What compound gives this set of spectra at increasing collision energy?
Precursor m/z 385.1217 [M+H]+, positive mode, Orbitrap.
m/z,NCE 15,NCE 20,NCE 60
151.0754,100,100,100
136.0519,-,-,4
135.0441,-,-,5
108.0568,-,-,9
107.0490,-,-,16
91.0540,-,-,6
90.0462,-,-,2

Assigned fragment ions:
151.0754 C9H11O2+, 107.0490 C7H7O+
So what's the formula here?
C20H20N2O4S
Write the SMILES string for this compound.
COc1ccc(CNCc2csc(-c3ccc4c(c3)OCO4)n2)cc1OC
